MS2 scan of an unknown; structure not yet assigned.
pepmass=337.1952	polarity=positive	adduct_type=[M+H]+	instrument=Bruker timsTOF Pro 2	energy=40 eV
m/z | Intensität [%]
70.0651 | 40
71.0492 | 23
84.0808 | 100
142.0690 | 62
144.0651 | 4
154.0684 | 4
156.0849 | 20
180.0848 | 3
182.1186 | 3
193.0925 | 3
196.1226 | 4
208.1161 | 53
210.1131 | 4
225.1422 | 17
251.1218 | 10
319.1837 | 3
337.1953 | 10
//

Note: [M+H]+ assumed; M = 337.1952 - 1.0073 = 336.1879 Da.
Within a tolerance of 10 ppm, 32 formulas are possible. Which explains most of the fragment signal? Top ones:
C18H28N2O2S +2.3 ppm, 98%
C15H26F2N2O4 +5.5 ppm, 99%
C11H25FN8OS +6.9 ppm, 99%
C13H26F2N6S -8.5 ppm, 88%
C16H27F3N2S +9.6 ppm, 88%
Coverage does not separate C18H28N2O2S from C15H26F2N2O4; the formula is C18H28N2O2S (+2.3 ppm, RDBE 6).
Explaining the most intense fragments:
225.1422 C12H21N2S+, loss of C6H8O2
208.1161 C12H18NS+, loss of C6H11NO2
156.0849 C8H14NS+, loss of C10H15NO2
142.0690 C7H12NS+, loss of C11H17NO2
84.0808 C5H10N+, loss of C13H19NO2S; tetrahydropyridinium (piperidine type)
71.0492 C4H7O+, loss of C14H22N2OS
70.0651 C4H8N+, loss of C14H21NO2S
Parts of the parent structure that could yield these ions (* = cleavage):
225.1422 *N1CCCCC1c1nc(C(C)(C)C)cs1
208.1161 *CCCCC(*)c1nc(C(C)(C)C)cs1
156.0849 *C(*)c1nc(C(C)(C)C)cs1
142.0690 *c1nc(C(C)(C)C)cs1
Hit: 1-[2-(4-tert-butyl-1,3-thiazol-2-yl)piperidin-1-yl]-2-(oxolan-2-yl)ethan-1-one, C18H28N2O2S, CC(C)(C)c1csc(C2CCCCN2C(=O)CC2CCCO2)n1
FYI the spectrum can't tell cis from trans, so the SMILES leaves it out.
